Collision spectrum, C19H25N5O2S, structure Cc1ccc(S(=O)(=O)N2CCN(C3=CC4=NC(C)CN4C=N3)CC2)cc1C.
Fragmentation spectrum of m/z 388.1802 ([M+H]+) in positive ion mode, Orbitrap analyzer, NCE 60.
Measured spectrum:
> 30 %:
164.1055 [C8H12N4+] / 177.1134 [C9H13N4+] / 218.1402 [C11H16N5+]
5–30 %:
135.0788 [C7H9N3+] / 149.0945 [C8H11N3+] / 150.0897 [C7H10N4+] / 163.0976 [C8H11N4+] / 191.1290 [C10H15N4+]
